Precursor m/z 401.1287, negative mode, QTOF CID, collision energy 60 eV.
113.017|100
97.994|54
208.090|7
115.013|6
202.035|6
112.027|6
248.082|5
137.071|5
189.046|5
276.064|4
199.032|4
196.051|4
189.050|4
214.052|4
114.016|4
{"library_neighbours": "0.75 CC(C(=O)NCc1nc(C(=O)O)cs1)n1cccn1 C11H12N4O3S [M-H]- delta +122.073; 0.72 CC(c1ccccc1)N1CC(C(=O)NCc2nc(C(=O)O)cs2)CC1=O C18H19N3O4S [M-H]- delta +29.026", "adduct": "[M+HCOO]-", "candidate_formulas": "C18H20N4O2S (-0.6 ppm), C9H22FN8O2PS (-0.9 ppm), C18H17F5N2 (-1.9 ppm), C16H27Cl2FO3 (-4.6 ppm), C15H18F6N2O (-5.2 ppm); 78 CHNOPSFCl formulas within 10 ppm", "formula": "C18H20N4O2S", "fragments": "248.082 C15H10N3O-, 137.071 C7H9N2O-, 113.017 C4H5N2S-, 112.027 C4H4N2O2-", "smiles": "CC#CCN(CC(=O)NC)C(=O)c1cccc(-n2ccnc2SC)c1"}
